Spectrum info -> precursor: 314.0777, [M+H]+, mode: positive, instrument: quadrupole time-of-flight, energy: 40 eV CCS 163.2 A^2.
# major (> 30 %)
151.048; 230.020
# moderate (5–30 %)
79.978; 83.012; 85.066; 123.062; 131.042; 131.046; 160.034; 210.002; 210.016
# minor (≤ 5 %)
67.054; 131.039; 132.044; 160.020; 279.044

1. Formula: C10H14F3N3O3S
2. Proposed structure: CC1(NS(=O)(=O)c2cnn(CC(F)(F)F)c2)CCOC1
